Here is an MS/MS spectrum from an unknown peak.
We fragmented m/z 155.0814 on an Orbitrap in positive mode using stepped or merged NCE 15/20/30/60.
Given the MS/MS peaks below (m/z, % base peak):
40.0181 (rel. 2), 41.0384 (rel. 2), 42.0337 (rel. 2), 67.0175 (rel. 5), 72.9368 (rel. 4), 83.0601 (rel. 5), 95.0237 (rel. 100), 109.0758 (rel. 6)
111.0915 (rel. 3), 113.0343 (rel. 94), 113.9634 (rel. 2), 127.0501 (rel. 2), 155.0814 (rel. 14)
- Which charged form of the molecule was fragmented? [M+H]+
- Determine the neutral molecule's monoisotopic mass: 154.0742
- Molecular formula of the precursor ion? C7H11N2O2+
- Which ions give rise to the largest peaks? 113.0343 C4H5N2O2+; 109.0758 C6H9N2+; 95.0237 C4H3N2O+; 83.0601 C4H7N2+
- Which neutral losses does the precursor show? C3H6 (propene) to 113.0343; CH2O2 (formic acid (or H2O + CO)) to 109.0758
- What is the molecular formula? C7H10N2O2
- What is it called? 1-isopropyl-1h-pyrazole-5-carboxylic acid
- Which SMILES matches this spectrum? CC(C)n1nccc1C(=O)O
